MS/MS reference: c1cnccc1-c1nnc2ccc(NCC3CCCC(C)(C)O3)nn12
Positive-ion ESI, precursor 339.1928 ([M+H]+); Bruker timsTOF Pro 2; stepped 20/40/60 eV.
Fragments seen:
**Big peaks** 339.194 [C18H23N6O+]
**Mid-size peaks** 91.042 105.045 169.064 198.078 [C10H8N5+] 212.081 213.088 [C10H9N6+] 225.089 [C11H9N6+] 321.182 [C18H21N6+]
**Small peaks** 67.055 [C5H7+] 79.042 [C5H5N+] 109.101 [C8H13+] 251.104 [C13H11N6+] 253.120 [C13H13N6+]
